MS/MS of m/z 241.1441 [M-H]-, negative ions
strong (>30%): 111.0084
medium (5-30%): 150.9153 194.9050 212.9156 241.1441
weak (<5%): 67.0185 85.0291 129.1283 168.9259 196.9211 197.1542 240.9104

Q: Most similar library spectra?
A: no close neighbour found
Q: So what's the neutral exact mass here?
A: 242.1518
Q: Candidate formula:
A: C13H22O4
Q: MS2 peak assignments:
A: 111.0084 C5H3O3-
Q: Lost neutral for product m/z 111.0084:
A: C8H18O
Q: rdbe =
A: 3
Q: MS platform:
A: Orbitrap ID-X
Q: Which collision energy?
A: NCE 15%
